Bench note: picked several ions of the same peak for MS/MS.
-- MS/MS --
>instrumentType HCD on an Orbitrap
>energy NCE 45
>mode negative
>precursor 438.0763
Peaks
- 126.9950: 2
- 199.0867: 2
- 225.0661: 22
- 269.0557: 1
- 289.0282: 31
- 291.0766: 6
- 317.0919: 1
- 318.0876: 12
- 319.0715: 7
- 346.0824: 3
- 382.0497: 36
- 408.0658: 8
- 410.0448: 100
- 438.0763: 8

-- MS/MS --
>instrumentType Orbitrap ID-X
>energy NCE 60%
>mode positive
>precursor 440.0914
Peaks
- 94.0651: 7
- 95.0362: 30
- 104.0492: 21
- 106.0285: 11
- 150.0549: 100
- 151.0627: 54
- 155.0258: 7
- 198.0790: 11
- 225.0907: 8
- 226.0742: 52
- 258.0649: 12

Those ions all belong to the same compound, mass 439.0836 from 438.0763 as [M-H]-, 439.0841 from 440.0914 as [M+H]+.
1. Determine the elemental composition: C21H17N3O6S
2. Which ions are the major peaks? from the [M-H]- precursor, 410.0448 C19H12N3O6S-; 408.0658 C20H14N3O5S-; 382.0497 C18H12N3O5S-; 289.0282 C13H9N2O4S-; 225.0661 C13H9N2O2-
3. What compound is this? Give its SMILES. CN1C(=O)c2cc(S(=O)(=O)Nc3ccc4c(c3)OCCO4)ccc2Oc2cccnc21
